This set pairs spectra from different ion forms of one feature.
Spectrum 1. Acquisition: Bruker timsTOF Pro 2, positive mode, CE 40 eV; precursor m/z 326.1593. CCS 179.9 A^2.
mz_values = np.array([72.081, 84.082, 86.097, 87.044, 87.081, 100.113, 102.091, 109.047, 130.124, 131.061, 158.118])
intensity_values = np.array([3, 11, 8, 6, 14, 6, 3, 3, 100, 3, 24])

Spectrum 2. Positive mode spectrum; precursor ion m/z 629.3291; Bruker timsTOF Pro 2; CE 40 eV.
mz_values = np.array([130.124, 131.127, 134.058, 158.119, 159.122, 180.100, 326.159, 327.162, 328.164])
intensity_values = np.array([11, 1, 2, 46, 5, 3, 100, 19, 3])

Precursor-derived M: 303.1701 from 326.1593 as [M+Na]+; 303.1699 from 629.3291 as [2M+Na]+.
1. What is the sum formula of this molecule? C15H21N5O2
2. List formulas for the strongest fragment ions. from the [M+Na]+ precursor, 158.118 C8H16NO2+; 130.124 C7H16NO+; 87.081 C5H11O+; 86.097 C5H12N+; 84.082 C5H10N+
3. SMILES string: CCOC(=O)C(C)(C)N(C)Cc1nnnn1-c1ccccc1
